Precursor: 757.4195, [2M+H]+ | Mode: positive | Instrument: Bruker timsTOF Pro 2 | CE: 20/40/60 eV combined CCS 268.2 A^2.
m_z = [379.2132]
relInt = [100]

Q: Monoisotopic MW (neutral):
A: 378.2056
Q: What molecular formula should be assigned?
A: C22H26N4O2
Q: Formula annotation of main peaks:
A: 379.2132 C22H27N4O2+
